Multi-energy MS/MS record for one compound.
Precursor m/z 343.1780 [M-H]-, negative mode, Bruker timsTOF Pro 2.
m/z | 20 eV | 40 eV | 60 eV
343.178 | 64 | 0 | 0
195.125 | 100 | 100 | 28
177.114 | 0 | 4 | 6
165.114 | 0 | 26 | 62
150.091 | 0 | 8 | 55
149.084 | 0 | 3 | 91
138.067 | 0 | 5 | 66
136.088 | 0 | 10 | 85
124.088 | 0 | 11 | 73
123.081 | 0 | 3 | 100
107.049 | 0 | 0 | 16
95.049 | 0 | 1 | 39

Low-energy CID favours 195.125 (C9H15N4O-), whereas high-energy CID favours 123.081 (C8H11O-).
Can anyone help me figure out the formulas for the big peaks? 195.125 C9H15N4O-; 165.114 C8H13N4-; 150.091 C9H12NO-; 149.084 C7H9N4-; 138.067 C6H8N3O-; 136.088 C7H10N3-; 124.088 C6H10N3-; 123.081 C8H11O-
What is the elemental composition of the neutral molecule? C18H24N4O3
Give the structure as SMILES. CCCc1n[nH]c(C2CN(C(=O)C(OC)c3ccccc3)CCO2)n1
